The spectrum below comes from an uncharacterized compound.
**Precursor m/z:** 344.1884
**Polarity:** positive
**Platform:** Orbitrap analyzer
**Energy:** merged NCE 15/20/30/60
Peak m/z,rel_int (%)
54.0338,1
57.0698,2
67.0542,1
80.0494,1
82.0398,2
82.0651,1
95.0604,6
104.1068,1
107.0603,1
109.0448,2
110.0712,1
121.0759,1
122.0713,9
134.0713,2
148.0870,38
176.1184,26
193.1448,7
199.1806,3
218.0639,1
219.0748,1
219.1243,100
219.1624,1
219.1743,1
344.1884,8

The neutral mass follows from [M+H]+ as 344.1884 - 1.0073 = 343.1811 Da.
Mass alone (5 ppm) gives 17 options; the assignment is C18H22FN5O, error +0.8 ppm, RDBE 10.
Product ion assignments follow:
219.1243 C11H15N4O+, loss of C7H8FN
193.1448 C10H17N4+, loss of C8H6FNO
176.1184 C10H14N3+, loss of C8H9FN2O
148.0870 C8H10N3+, loss of C10H13FN2O
122.0713 C6H8N3+, loss of C12H15FN2O
Compound: C(NC(=O)NC1CCCN(c2ccc(C)nn2)C1)c1cccc(F)c1; Formula: C18H22FN5O
Configuration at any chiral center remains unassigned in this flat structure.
